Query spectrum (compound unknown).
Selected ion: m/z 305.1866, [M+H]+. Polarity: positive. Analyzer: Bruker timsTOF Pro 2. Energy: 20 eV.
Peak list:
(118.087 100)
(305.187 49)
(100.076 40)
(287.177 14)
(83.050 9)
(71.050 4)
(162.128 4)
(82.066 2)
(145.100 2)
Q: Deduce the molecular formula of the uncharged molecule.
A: C17H24N2O3
Q: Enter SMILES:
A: CC1(CNC(=O)NCC2(O)CCOC2)Cc2ccccc2C1
